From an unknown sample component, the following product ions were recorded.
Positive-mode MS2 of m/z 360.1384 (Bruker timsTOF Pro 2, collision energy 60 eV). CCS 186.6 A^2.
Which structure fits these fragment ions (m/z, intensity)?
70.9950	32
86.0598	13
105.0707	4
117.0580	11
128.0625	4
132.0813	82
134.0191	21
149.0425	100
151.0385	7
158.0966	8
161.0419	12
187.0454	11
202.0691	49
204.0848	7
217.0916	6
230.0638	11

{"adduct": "[M+H]+", "precursor_ion": "C18H22N3O3S+", "formula": "C18H21N3O3S", "groups": "amide; benzene ring; morpholine; thiazole", "smiles": "Cc1ccc(-c2nc(C)c(C(=O)N3CCOC(C(N)=O)C3)s2)c(C)c1"}
